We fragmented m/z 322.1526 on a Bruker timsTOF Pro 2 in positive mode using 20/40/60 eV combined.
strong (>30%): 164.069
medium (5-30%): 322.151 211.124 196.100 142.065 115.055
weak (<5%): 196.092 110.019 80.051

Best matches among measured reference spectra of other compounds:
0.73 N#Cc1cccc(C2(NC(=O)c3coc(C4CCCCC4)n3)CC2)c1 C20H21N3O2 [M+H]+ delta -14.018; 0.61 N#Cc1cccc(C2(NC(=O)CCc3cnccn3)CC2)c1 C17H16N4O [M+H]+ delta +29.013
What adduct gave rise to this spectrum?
[M+H-H2O]+
Formulas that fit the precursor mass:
C12H26N3O6P (-0.1 ppm), C17H20F3N3O (+0.1 ppm), C19H24ClF2N (-1.9 ppm), C14H21F4N3O2 (-3.2 ppm), C9H22ClN9O3 (+7.3 ppm); 45 CHNOPSFCl formulas within 10 ppm
What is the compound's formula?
C17H20F3N3O
Fragment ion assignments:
211.124 C14H15N2+, 196.100 C13H12N2+, 164.069 C7H9F3N+, 142.065 C10H8N+
Suggested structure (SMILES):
OCc1cc2ccccc2nc1NCC1CCN(CC(F)(F)F)C1
Putative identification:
[2-({[1-(2,2,2-trifluoroethyl)pyrrolidin-3-yl]methyl}amino)quinolin-3-yl]methanol
